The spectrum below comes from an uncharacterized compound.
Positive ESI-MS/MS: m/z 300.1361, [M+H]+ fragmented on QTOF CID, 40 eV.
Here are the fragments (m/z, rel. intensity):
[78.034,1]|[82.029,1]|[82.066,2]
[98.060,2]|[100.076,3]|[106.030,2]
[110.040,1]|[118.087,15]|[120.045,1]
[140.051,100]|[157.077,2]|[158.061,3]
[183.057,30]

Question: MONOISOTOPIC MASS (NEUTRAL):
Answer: 299.1281
Question: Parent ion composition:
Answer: C13H19FN3O4+
Question: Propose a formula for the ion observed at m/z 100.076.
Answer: C5H10NO+
Question: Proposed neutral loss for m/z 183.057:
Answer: C5H11NO2
Question: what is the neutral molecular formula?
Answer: C13H18FN3O4
Question: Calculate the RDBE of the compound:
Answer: 6
Question: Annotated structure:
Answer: COc1ccnc(CNC(=O)N2CC(O)CC2CO)c1F
